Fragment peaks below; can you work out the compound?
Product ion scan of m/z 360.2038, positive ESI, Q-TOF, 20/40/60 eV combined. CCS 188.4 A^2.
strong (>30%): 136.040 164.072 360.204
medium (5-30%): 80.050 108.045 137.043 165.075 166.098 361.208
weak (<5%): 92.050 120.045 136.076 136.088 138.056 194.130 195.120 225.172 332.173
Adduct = [M+H]+
Formula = C18H25N5O3
Smiles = CCOc1nc(C)ccc1C(=O)N(C)CC1OCCC1c1nc(C)n[nH]1
